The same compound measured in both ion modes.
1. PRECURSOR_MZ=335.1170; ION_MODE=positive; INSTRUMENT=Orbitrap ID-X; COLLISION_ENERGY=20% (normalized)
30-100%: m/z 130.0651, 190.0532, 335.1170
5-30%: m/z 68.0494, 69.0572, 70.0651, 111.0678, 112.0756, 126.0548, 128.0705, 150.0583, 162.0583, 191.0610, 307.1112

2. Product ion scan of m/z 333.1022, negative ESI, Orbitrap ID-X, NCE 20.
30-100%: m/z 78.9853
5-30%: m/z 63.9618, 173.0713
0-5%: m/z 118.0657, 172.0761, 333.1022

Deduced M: 334.1097 from 335.1170 as [M+H]+; 334.1095 from 333.1022 as [M-H]-.
Q: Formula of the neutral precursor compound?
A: C15H18N4O3S
Q: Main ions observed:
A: from the [M+H]+ precursor, 190.0532 C7H12NO3S+; 162.0583 C6H12NO2S+; 150.0583 C5H12NO2S+; 69.0572 C4H7N+; 68.0494 C4H6N+
Q: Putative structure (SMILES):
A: O=S(C)(=O)C1CCN(C(=O)Cn2cc(-c3ccccc3)nn2)C1
